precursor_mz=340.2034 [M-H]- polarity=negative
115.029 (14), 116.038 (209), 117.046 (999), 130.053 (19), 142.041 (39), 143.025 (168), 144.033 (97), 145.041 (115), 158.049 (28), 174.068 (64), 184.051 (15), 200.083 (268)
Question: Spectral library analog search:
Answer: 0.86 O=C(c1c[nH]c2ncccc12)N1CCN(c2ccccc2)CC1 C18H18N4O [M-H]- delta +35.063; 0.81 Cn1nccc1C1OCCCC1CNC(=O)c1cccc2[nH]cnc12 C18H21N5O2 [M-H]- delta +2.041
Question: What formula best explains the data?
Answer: C20H27N3O2
Question: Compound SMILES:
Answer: CCOC1CC(N(C)C(=O)c2c[nH]c3cccnc23)C12CCCCC2
Question: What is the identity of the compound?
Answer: N-{3-ethoxyspiro[3.5]nonan-1-yl}-N-methyl-1H-pyrrolo[3,2-b]pyridine-3-carboxamide
Question: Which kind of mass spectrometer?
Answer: Bruker timsTOF Pro 2
Question: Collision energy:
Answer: 60 eV
Question: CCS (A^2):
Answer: 187.3
